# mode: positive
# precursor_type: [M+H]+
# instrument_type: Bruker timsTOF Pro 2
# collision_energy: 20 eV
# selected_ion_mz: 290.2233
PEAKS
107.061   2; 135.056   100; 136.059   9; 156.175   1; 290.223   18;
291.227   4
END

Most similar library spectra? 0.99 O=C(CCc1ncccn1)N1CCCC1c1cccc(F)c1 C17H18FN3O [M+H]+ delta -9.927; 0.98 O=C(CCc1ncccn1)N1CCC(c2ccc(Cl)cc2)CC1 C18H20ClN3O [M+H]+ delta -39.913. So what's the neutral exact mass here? 289.2154. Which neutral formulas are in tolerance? C17H27N3O (+2.1 ppm), C15H32NO2P (-3.6 ppm), C16H32ClNO (-4.2 ppm), C10H24FN9 (+7.4 ppm), C14H31N3OS (-9.5 ppm); 6 CHNOPSFCl formulas within 10 ppm. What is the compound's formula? C17H27N3O. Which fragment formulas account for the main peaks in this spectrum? 135.056 C7H7N2O+. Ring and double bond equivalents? 6. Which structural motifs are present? amide, pyrrolidine. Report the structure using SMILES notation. CCCC1(CCC)CCCN1C(=O)CCc1cnccn1.
